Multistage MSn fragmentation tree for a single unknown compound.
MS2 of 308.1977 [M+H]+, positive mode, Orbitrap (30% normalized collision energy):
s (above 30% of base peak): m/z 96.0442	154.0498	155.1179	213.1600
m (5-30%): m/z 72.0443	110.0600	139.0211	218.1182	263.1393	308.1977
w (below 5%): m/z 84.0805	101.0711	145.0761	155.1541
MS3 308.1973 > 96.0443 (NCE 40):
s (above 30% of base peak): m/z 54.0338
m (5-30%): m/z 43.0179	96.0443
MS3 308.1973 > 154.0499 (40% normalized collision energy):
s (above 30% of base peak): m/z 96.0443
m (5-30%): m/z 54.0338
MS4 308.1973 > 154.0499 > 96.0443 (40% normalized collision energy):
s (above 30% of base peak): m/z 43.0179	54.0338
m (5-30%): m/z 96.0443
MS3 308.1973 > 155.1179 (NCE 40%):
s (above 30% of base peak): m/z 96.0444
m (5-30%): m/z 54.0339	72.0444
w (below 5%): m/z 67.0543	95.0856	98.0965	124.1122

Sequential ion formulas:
C16H26N3O3+ -(C11H20N2O2)-> C5H6NO+
C16H26N3O3+ -(C9H18N2)-> C7H8NO3+ -(C2H2O2)-> C5H6NO+
C16H26N3O3+ -(C8H11NO2)-> C8H15N2O+
Formula: C16H25N3O3
Smiles: Cc1cnc(COCC(=O)N2CCC3(CCCN3C)CC2)o1
